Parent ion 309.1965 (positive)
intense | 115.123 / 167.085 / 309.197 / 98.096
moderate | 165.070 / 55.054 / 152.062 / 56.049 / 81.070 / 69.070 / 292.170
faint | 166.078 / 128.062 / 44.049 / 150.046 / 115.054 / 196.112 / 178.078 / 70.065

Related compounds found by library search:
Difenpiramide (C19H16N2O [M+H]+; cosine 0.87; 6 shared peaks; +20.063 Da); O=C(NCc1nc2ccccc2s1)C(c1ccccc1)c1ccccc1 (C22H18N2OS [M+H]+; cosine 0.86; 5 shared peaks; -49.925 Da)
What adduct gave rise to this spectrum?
[M+H]+
Which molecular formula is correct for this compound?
C20H24N2O
Which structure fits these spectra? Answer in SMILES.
C(C(=O)N1CC(CN)CC1C)c1ccc(-c2ccccc2)cc1
Which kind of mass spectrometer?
Orbitrap ID-X, MSn scans merged into one pseudo-MS2
Energy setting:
stepped or merged NCE 20/30/40/60
